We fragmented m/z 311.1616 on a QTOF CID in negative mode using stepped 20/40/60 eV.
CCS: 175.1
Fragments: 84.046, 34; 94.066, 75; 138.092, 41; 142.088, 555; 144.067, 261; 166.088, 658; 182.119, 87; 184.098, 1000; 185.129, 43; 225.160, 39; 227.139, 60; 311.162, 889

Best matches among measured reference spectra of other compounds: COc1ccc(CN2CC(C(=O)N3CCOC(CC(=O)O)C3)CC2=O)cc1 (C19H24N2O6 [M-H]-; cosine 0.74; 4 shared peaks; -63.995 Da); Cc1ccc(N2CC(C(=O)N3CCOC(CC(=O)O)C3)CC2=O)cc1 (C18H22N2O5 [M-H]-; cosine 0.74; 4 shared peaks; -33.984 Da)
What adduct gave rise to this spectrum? [M-H]-
Give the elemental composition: C15H24N2O5
Determine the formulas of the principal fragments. 227.139 C11H19N2O3-; 185.129 C9H17N2O2-; 184.098 C9H14NO3-; 182.119 C10H16NO2-; 166.088 C9H12NO2-; 144.067 C6H10NO3-; 142.088 C7H12NO2-; 94.066 C6H8N-
Anyone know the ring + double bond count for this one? 5
Present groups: carboxylic acid; amide; morpholine
SMILES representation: CC(=O)NC(C(=O)N1CCOC(CC(=O)O)C1)C1CCCC1
